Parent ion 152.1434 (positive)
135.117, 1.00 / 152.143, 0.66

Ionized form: [M+H]+. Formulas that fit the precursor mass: C10H17N (+0.2 ppm). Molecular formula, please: C10H17N. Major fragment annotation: 135.117 C10H15+. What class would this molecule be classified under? Organic nitrogen compounds > Organonitrogen compounds > Amines. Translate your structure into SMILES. NC12CC3CC(CC(C3)C1)C2. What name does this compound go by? amantadine. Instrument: Orbitrap ID-X. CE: NCE 20.
